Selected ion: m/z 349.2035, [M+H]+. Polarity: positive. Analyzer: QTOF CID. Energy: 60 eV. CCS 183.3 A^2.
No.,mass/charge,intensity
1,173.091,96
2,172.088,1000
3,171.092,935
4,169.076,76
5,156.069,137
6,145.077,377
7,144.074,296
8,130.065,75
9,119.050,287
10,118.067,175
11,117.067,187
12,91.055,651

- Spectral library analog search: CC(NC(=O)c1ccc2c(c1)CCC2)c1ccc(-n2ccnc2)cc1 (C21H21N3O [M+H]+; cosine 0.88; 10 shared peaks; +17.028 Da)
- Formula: C21H24N4O
- Key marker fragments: 91.055 = benzyl/tropylium
- Predicted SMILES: C(NC(C)c1ccc(-n2ccnc2)cc1)c1cccc(C(=O)N(C)C)c1
